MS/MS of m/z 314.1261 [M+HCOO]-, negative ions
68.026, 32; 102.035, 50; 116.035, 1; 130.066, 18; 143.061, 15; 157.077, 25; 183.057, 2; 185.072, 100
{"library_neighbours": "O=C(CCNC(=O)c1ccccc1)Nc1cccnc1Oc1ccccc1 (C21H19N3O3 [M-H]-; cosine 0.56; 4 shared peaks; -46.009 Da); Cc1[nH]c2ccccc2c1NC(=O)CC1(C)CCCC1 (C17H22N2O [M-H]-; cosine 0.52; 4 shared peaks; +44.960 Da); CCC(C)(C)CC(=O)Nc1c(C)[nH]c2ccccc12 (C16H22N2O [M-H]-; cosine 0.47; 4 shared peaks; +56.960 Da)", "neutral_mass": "269.1277", "candidate_formulas": "C14H15N5O (+0.9 ppm), C13H19NO5 (+5.9 ppm), C10H23NO5S (-6.7 ppm); 16 CHNOPSFCl formulas within 10 ppm", "formula": "C14H15N5O", "precursor_ion": "C15H16N5O3-", "fragments": "185.072 C11H9N2O-; 157.077 C10H9N2-; 130.066 C9H8N-; 102.035 C7H4N-; 68.026 C2H2N3-", "smiles": "c1cnnn1CC1(O)CCN(c2ccc(C#N)cc2)C1", "instrument": "Bruker timsTOF Pro 2", "collision_energy": "40 eV", "ccs": "173.1"}
